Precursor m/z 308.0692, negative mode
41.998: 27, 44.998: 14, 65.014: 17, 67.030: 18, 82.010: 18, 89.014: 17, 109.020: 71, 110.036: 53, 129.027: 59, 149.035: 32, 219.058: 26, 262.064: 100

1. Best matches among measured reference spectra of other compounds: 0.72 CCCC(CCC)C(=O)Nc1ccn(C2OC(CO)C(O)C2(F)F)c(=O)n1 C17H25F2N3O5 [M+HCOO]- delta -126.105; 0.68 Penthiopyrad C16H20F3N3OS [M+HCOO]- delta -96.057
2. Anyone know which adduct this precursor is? [M+HCOO]-
3. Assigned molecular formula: C9H11F2N3O4
4. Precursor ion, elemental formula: C10H12F2N3O6-
5. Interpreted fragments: 262.064 C9H10F2N3O4-, 219.058 C8H9F2N2O3-, 149.035 C7H5N2O2-, 129.027 C5H3F2N2-, 110.036 C4H4N3O-, 67.030 C3H3N2-, 65.014 C3HN2-, 41.998 CNO-
6. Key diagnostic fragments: 41.998 = cyanate
7. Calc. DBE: 5
8. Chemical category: Pyrimidine nucleosides / Pyrimidine 2-deoxyribonucleosides
9. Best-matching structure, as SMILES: O=c1nc(N)ccn1C1OC(CO)C(O)C1(F)F
10. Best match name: gemcitabine
11. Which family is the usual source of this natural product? Trichocomaceae
12. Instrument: Orbitrap ID-X, MSn scans merged into one pseudo-MS2
13. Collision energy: NCE 15/20/40/60 merged
